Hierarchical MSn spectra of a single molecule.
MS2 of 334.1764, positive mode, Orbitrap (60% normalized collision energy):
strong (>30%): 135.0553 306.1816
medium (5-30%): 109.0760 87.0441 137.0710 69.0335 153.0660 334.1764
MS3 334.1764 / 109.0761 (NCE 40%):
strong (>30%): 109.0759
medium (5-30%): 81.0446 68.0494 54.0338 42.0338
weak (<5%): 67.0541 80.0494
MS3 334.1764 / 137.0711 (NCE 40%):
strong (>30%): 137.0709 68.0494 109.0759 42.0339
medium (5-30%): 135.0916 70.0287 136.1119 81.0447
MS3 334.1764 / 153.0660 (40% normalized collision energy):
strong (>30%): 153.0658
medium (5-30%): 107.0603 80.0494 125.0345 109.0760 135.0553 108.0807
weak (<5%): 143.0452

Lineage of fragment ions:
C17H24N3O4+, minus C11H15NO4 gives C6H9N2+
C17H24N3O4+, minus C10H15NO3 gives C7H9N2O+
- Adduct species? [M+H]+
- Composition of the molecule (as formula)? C17H23N3O4
- What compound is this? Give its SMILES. O=C(O)C1CCC(C2CCN(C(=O)c3cnc4n3CCC4)CC2)O1
